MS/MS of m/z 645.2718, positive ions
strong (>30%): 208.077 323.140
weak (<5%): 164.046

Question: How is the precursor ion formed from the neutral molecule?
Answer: [2M+H]+
Question: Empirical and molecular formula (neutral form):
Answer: C16H19FN2O4
Question: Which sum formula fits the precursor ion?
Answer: C32H39F2N4O8+
Question: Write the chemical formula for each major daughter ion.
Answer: 323.140 C16H20FN2O4+; 208.077 C11H11FNO2+
Question: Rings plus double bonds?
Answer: 8
Question: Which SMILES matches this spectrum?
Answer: Fc1cc(C(=O)N2CCCC2C(=O)O)ccc1N1CCOCC1
Question: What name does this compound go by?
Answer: (2R)-1-[3-fluoro-4-(morpholin-4-yl)benzoyl]pyrrolidine-2-carboxylic acid
Question: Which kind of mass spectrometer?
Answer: Bruker timsTOF Pro 2
Question: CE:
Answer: stepped 20/40/60 eV
Question: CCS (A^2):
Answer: 244.6
